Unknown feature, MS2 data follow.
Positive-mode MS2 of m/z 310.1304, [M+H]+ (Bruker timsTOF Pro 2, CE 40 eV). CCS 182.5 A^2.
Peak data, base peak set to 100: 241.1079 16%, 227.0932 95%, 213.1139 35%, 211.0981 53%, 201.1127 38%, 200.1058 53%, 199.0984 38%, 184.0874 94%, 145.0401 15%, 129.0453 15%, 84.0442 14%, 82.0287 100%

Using [M+H]+, the arithmetic 310.1304 - 1.0073 gives 309.1231 Da for M.
formula_candidates=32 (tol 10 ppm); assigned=C16H15N5O2; error=+1.8 ppm; rdbe=12
Which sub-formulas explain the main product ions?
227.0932 C12H11N4O+, loss of C4H5NO
211.0981 C12H11N4+, loss of C4H5NO2
201.1127 C11H13N4+, loss of C5H3NO2
199.0984 C11H11N4+, loss of C5H5NO2
184.0874 C11H10N3+, loss of C5H6N2O2
129.0453 C8H5N2+, loss of C8H11N3O2
84.0442 C4H6NO+, loss of C12H10N4O
82.0287 C4H4NO+, loss of C12H12N4O
Substructure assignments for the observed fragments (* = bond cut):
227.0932 *C(=O)Nc1cccc(-c2nc(C3CC3)n[nH]2)c1
201.1127 *Nc1cccc(-c2nc(C3CC3)n[nH]2)c1
199.0984 *Nc1cccc(-c2nc(C3CC3)n[nH]2)c1
184.0874 *c1cccc(-c2nc(C3CC3)n[nH]2)c1
So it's Cc1cc(C(=O)Nc2cccc(-c3nc(C4CC4)n[nH]3)c2)on1, which fits C16H15N5O2.
